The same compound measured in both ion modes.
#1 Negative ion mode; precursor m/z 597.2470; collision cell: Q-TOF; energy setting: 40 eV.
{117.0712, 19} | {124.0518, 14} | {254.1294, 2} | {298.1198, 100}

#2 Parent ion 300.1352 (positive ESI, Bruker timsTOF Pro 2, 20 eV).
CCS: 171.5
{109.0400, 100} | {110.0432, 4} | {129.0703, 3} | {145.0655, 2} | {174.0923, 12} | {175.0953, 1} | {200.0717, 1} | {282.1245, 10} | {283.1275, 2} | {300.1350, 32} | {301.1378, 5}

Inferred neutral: 299.1271 from 597.2470 as [2M-H]-; 299.1279 from 300.1352 as [M+H]+
Formula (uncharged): C16H17N3O3
What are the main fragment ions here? from the [2M-H]- precursor, 298.1198 C16H16N3O3-; 124.0518 C5H6N3O-; 117.0712 C9H9-
So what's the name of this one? rac-(3R,4R)-1-(1-methyl-1H-pyrazole-4-carbonyl)-4-phenylpyrrolidine-3-carboxylic acid
Proposed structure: Cn1cc(C(=O)N2CC(C(=O)O)C(c3ccccc3)C2)cn1
